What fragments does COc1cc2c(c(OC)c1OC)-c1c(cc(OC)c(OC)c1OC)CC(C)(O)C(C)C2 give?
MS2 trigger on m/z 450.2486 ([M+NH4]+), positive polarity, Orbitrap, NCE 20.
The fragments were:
> 30 %: m/z 415.2112 [C24H31O6+]
5–30 %: m/z 384.1929 [C23H28O5+]
≤ 5 %: m/z 346.1409 [C19H22O6+] 347.1486 [C19H23O6+] 359.1485 [C20H23O6+] 373.1644 [C21H25O6+] 400.1881 [C23H28O6+]
